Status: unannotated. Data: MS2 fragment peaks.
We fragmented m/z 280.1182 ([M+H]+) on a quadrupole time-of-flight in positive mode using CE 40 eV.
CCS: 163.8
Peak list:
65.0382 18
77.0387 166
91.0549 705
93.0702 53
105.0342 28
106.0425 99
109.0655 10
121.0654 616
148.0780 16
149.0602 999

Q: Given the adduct [M+H]+, what is the neutral mass? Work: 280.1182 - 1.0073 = 279.1109 Da.
Elemental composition C14H17NO5 (+0.9 ppm, RDBE 7), picked from 18 formulas within 10 ppm.
Subformula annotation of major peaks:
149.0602 C9H9O2+, loss of C5H9NO3
121.0654 C8H9O+, loss of C6H9NO4
106.0425 C7H6O+, loss of C7H12NO4
91.0549 C7H7+, loss of C7H11NO5
77.0387 C6H5+, loss of C8H13NO5; phenyl
Hence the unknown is COc1cc(C(=O)NC2CCOC2C(=O)O)ccc1C, corresponding to C14H17NO5.
